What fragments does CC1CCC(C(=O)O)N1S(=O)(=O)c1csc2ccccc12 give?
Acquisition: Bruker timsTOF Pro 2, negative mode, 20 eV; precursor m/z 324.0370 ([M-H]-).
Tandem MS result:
+++ [30-100%]:
196.974 [C8H5O2S2-]; 324.037 [C14H14NO4S2-]
++ [5-30%]:
133.012 [C8H5S-]; 216.085
+ [0-5%]:
280.047 [C13H14NO2S2-]
Ion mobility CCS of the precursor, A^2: 171.2
